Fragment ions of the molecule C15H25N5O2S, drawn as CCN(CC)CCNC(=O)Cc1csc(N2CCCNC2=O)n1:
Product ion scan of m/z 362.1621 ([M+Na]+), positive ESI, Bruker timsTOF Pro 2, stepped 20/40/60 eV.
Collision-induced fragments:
109.044:4
117.068:12
117.070:6
125.073:4
126.092:7 <C7H12NO+>
133.067:4
136.039:3
141.007:8
145.102:4
195.099:5
246.031:72 <C9H9N3NaO2S+>
362.161:100 <C15H25N5NaO2S+>
